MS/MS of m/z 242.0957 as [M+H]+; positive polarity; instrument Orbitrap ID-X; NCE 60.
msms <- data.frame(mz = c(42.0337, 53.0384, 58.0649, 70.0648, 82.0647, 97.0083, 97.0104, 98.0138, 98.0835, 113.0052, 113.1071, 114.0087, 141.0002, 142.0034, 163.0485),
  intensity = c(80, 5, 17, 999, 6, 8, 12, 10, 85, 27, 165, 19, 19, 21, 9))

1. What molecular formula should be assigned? C10H15N3O2S
2. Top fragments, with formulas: 113.1071 C6H13N2+; 98.0835 C5H10N2+; 70.0648 C4H8N+; 42.0337 C2H4N+
3. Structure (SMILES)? CN1CCN(Cc2nc(C(=O)O)cs2)CC1
